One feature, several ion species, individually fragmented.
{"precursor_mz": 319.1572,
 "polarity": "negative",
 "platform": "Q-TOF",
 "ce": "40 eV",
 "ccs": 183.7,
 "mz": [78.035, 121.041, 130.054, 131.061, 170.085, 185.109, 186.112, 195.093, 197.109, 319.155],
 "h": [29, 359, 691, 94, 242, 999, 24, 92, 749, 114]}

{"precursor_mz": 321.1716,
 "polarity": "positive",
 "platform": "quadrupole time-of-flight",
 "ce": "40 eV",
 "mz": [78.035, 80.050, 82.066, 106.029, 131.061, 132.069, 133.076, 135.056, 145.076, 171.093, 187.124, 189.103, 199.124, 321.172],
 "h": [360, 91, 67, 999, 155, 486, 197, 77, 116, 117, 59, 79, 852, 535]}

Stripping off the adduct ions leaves 320.1645 from 319.1572 as [M-H]-; 320.1643 from 321.1716 as [M+H]+.
Formula	C19H20N4O
Fragments	from the [M-H]- precursor, 197.109 C13H13N2-; 185.109 C12H13N2-; 170.085 C11H10N2-; 130.054 C8H6N2-; 121.041 C6H5N2O-
Smiles	O=C(c1ccncc1)N1CCC(Cc2nc3ccccc3[nH]2)CC1
